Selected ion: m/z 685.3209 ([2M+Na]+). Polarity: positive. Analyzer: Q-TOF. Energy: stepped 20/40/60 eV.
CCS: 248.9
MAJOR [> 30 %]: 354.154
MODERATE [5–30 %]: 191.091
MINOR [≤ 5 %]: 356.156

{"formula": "C16H21N5O3"}
